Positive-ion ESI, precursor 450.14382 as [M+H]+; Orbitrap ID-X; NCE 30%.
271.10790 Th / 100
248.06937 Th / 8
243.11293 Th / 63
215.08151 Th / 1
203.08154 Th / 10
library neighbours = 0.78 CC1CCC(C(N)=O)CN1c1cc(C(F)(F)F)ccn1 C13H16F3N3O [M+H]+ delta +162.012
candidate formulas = C14H21ClF5N7O2 (0.0 ppm), C22H19F4N3O3 (+0.6 ppm), C15H25ClF4N5O2P (-1.1 ppm), C12H26ClF5N5O3P (-3.7 ppm), C17H28N3O7PS (-4.5 ppm); 123 CHNOPSFCl formulas within 5 ppm
formula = C22H19F4N3O3
fragments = 271.10790 C15H15N2O3+; 243.11293 C14H15N2O2+; 203.08154 C11H11N2O2+
rdbe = 13
smiles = COc1ccc(-c2ccc(=O)n(CCCC(=O)Nc3ccc(F)c(C(F)(F)F)c3)n2)cc1
